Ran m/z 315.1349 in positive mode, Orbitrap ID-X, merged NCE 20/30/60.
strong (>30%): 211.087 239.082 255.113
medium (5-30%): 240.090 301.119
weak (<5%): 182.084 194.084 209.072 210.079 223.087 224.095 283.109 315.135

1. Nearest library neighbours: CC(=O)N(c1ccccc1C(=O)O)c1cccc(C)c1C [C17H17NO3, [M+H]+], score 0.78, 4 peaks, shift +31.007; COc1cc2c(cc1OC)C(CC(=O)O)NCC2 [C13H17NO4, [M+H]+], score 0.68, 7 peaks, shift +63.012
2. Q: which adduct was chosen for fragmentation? [M+H]+
3. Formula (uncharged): C17H18N2O4
4. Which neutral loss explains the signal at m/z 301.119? CH2
5. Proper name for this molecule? DMCM
6. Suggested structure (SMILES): CCc1c(C(=O)OC)ncc2[nH]c3cc(OC)c(OC)cc3c12
